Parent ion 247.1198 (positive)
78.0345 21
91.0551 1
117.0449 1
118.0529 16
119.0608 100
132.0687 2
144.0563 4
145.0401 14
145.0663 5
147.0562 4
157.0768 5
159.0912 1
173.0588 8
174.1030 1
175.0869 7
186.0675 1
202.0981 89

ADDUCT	[M+H]+
FORMULA	C12H14N4O2
PRECURSOR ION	C12H15N4O2+
FRAGMENTS	202.0981 C11H12N3O+, 119.0608 C7H7N2+, 118.0529 C7H6N2+
NEUTRAL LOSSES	CH3NO (formamide (or NH3 + CO)) to 202.0981
RDBE	8
NAME	(2R)-2-({imidazo[1,2-a]pyridin-3-yl}formamido)butanamide
SMILES	CCC(NC(=O)c1cnc2ccccn12)C(N)=O
INSTRUMENT	Bruker timsTOF Pro 2
COLLISION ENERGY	40 eV
